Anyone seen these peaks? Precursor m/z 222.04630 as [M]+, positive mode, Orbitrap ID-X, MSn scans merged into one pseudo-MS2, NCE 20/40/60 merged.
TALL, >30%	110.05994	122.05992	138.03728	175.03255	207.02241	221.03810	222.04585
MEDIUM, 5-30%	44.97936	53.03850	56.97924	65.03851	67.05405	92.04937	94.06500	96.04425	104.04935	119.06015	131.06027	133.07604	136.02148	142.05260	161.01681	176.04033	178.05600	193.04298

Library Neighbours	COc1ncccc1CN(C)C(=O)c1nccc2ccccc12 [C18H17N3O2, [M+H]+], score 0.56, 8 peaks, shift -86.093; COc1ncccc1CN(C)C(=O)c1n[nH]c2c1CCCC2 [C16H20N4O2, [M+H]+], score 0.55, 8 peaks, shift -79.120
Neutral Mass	222.0463
Formula	C10H10N2O2S
Fragments	221.03810 C10H9N2O2S+, 207.02241 C9H7N2O2S+, 175.03255 C9H7N2S+
Smiles	Cc1ccc(-c2nc(C(=O)O)cs2)n1C
